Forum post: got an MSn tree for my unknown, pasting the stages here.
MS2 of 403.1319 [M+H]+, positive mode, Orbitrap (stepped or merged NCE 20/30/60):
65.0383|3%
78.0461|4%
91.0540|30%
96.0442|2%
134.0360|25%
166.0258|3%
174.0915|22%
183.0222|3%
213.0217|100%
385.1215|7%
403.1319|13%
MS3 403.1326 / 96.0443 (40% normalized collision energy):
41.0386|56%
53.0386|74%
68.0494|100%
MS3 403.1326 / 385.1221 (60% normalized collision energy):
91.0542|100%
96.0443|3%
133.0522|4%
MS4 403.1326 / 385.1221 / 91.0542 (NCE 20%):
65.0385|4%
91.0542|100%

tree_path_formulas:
C20H23N2O5S+, minus C15H17NO4S gives C5H6NO+
C20H23N2O5S+, minus H2O gives C20H21N2O4S+, minus C13H14N2O4S gives C7H7+
FORMULA	C20H22N2O5S
SMILES	COc1ccc(S(C)(=O)=O)cc1C(=O)NC1CCN(Cc2ccccc2)C1=O
